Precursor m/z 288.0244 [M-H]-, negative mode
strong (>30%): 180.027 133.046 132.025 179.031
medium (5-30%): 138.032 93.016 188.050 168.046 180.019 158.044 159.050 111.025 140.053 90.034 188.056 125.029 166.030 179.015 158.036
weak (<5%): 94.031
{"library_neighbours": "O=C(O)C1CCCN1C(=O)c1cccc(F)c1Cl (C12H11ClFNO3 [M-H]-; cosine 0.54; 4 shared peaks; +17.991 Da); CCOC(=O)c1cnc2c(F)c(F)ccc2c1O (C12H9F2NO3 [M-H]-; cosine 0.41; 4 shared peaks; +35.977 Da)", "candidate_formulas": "C12H10ClF2NO3 (-0.2 ppm), C8H9ClFN7S (+1.4 ppm), C11H7F4N3S (+6.9 ppm), C13H11N3OS2 (-9.3 ppm); 48 CHNOPSFCl formulas within 10 ppm", "formula": "C12H10ClF2NO3", "smiles": "C1CCC(C(=O)O)N1C(=O)c1cc(F)c(F)cc1Cl", "instrument": "Bruker timsTOF Pro 2", "collision_energy": "60 eV", "ccs": "157.5"}
